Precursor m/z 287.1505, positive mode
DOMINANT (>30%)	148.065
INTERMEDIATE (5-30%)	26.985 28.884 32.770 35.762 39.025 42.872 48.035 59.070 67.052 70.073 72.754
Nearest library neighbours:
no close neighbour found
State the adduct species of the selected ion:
[M+H]+
Neutral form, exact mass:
286.1430
Predicted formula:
C15H18N4O2
Assign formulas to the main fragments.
148.065 C8H8N2O+
SMILES:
CCNc1cc(C)ccc1NC(=O)c1ccc(OC)nn1
Instrument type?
Bruker timsTOF Pro 2
Collision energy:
20/40/60 eV combined
Collision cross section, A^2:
243.7
